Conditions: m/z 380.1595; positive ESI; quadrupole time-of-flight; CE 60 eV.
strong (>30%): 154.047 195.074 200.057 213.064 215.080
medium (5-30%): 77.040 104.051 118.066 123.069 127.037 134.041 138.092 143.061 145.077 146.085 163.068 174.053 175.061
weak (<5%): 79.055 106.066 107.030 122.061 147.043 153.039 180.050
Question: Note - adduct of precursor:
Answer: [M+H]+
Question: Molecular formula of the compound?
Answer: C19H20F3N3O2
Question: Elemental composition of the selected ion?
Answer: C19H21F3N3O2+
Question: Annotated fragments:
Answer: 215.080 C10H10F3N2+; 213.064 C10H8F3N2+; 200.057 C9H7F3N2+; 174.053 C8H7F3N+; 106.066 C7H8N+
Question: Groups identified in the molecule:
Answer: amide, methoxy, benzene ring, pyrimidine, trifluoromethyl
Question: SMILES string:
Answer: COc1cccc(C)c1NC(=O)C1CCc2nc(C)nc(C(F)(F)F)c2C1
